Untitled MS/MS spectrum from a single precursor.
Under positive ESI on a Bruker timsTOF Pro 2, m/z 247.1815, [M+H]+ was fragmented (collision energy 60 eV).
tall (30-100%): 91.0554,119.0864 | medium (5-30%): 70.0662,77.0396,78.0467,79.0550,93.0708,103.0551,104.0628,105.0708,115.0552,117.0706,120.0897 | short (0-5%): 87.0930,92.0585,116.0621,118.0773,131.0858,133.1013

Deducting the [M+H]+ adduct from the precursor gives 247.1815 - 1.0073 = 246.1742 Da.
My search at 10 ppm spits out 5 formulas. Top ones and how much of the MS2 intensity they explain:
C12H23FN2O2 -0.5 ppm, 5%
C13H27O2P -2.6 ppm, 0%
C15H22N2O +4.1 ppm, 94%
C12H26N2OS -9.6 ppm, 2%
C15H22N2O accounts for the largest share of fragment intensity and is selected (+4.1 ppm, RDBE 6).
The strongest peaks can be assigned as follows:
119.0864 C9H11+, loss of C6H12N2O
117.0706 C9H9+, loss of C6H14N2O
104.0628 C8H8+, loss of C7H15N2O
103.0551 C8H7+, loss of C7H16N2O
91.0554 C7H7+, loss of C8H16N2O; benzyl/tropylium
The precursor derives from 1-(3-aminopyrrolidin-1-yl)-3-(2,4-dimethylphenyl)propan-1-one (C15H22N2O), SMILES Cc1ccc(CCC(=O)N2CCC(N)C2)c(C)c1.
